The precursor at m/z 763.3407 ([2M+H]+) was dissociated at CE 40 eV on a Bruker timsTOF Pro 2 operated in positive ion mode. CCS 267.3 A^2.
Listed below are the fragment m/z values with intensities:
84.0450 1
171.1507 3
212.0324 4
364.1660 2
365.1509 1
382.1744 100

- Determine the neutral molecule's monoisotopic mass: 381.1664
- State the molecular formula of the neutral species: C19H22F3N3O2
- Proposed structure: CC(C)(C)C1NC(=O)CCC1NC(=O)c1cc2ccc(C(F)(F)F)cc2[nH]1
